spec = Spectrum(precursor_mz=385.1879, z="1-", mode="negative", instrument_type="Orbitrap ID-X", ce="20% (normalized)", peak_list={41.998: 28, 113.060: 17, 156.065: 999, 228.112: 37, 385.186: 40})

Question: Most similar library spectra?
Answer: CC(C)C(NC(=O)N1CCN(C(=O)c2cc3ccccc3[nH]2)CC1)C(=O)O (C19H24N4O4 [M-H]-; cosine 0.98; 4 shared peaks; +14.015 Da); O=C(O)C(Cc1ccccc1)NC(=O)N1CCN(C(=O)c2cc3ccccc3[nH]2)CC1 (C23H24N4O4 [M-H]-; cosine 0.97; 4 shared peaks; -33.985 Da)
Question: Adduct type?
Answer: [M-H]-
Question: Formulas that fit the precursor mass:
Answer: C20H26N4O4 (-0.6 ppm), C17H35FO4S2 (-2.3 ppm), C13H31FN6O2S2 (+4.6 ppm), C23H25F3N2 (-4.7 ppm), C17H33ClF2N2OS (-4.8 ppm); 39 CHNOPSFCl formulas within 5 ppm
Question: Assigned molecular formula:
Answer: C20H26N4O4
Question: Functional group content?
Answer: carboxylic acid, amide, urea, benzene ring, indole, piperazine
Question: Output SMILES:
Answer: CCC(C)C(NC(=O)N1CCN(C(=O)c2cc3ccccc3[nH]2)CC1)C(=O)O
